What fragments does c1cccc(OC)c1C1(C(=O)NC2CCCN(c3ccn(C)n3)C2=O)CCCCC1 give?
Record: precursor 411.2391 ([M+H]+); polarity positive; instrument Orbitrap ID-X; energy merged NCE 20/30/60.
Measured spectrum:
- high [30-100%]: 121.065 [C8H9O+]; 189.127 [C13H17O+]
- mid [5-30%]: 91.054 [C7H7+]; 93.070 [C7H9+]; 109.065 [C7H9O+]; 195.124 [C9H15N4O+]; 411.239 [C23H31N4O3+]
- low [0-5%]: 119.061 [C7H7N2+]; 150.103 [C8H12N3+]
